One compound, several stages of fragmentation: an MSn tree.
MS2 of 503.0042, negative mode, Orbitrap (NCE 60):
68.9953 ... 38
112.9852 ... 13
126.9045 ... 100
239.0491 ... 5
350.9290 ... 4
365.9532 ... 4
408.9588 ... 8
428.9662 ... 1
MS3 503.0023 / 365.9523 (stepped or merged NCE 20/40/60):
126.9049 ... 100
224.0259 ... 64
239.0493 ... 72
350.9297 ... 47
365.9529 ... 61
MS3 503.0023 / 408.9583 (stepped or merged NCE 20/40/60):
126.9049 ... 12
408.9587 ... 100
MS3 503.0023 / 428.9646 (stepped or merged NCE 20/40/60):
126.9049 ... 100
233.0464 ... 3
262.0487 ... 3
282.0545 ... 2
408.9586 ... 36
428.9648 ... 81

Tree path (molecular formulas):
C17H14F2IN4O4-, minus FH7O3 gives C17H7FIN4O-
Q: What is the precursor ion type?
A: [M-H]-
Q: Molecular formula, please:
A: C17H15F2IN4O4
Q: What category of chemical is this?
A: Organoheterocyclic compounds > Pyridopyrimidines > Pyrido2,3-dpyrimidines
Q: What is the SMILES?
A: Fc1cc(I)ccc1Nc1c(F)c(=O)n(C)c2ncn(CC(O)CO)c(=O)c12
